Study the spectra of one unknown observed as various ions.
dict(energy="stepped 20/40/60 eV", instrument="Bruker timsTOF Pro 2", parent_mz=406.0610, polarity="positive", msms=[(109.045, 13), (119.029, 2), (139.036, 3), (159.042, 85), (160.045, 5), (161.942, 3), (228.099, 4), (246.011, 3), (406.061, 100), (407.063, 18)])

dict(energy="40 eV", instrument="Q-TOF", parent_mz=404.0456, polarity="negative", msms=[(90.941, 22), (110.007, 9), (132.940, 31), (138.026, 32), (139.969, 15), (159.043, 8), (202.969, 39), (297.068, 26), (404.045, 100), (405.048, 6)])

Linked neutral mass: 405.0537 from 406.0610 as [M+H]+; 405.0529 from 404.0456 as [M-H]-
{"formula": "C16H15ClF3N3O2S", "fragments": "from the [M+H]+ precursor, 228.099 C12H13F3N+; 161.942 C4HClNO2S+; 159.042 C8H6F3+; 109.045 C7H6F+", "smiles": "O=C(NC1CCN(Cc2ccc(C(F)(F)F)cc2)C1)c1snc(O)c1Cl"}
